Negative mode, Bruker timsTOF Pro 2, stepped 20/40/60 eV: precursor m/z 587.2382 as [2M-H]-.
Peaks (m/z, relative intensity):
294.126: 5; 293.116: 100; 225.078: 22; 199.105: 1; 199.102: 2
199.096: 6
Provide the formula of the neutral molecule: C15H14N6O
Peak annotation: 293.116 C15H13N6O-; 225.078 C12H9N4O-
Count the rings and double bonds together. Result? 12
Which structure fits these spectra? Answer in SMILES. C(=O)(Nc1cccc(-c2nc(C3CC3)n[nH]2)c1)c1cn[nH]c1
